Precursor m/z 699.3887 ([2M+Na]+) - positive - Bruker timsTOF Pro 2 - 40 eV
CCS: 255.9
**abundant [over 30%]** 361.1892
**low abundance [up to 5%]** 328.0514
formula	C21H26N2O2
